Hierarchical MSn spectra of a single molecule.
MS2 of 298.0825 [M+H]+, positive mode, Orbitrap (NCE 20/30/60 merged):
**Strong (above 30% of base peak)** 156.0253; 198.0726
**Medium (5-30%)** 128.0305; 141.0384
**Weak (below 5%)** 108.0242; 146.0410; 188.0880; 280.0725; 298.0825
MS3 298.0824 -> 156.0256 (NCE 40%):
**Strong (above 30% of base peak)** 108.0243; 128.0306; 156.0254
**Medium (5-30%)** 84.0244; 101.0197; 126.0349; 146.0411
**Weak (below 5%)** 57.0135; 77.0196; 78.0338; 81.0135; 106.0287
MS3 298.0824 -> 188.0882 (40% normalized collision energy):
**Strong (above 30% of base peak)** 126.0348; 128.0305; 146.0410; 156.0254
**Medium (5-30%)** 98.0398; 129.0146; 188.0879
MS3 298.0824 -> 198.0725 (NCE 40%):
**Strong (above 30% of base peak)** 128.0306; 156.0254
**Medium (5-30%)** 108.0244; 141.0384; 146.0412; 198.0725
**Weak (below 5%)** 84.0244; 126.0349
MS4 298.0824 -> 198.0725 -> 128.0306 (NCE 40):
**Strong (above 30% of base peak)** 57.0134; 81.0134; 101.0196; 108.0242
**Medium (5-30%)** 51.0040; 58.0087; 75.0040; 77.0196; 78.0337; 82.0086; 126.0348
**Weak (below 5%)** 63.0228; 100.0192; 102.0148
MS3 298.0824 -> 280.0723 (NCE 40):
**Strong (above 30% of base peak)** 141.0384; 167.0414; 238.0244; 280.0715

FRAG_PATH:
C13H14F2N3OS+ -(C6H10N2S)-> C7H4F2NO+
C13H14F2N3OS+ -(C3H4N2S)-> C10H10F2NO+ -(C4H6O)-> C6H4F2N+
C13H14F2N3OS+ -(H2O)-> C13H12F2N3S+
Question: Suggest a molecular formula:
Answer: C13H13F2N3OS
Question: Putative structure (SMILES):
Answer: s1ccnc1NC(=O)c1cc(F)c(NCCC)c(F)c1
Question: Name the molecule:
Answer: 3,5-difluoro-4-(propylamino)-N-(1,3-thiazol-2-yl)benzamide
